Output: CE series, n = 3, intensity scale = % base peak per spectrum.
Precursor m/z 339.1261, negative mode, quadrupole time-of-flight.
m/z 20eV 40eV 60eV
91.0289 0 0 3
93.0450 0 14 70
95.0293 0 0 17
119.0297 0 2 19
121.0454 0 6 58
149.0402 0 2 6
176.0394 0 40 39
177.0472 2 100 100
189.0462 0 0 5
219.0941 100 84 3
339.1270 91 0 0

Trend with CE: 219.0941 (C12H12FN2O-) dominant early, 177.0472 (C9H6FN2O-) dominant late.
Anyone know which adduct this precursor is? [M-H]-. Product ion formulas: 219.0941 C12H12FN2O-; 177.0472 C9H6FN2O-; 176.0394 C9H5FN2O-; 95.0293 C6H4F-; 93.0450 C5H5N2-. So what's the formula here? C18H17FN4O2. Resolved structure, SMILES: CC(C)n1[nH]c(-c2ccc(F)cc2)c(C(=O)Nc2ccccn2)c1=O. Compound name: 5-(4-fluorophenyl)-3-oxo-2-(propan-2-yl)-N-(pyridin-2-yl)-2,3-dihydro-1H-pyrazole-4-carboxamide.
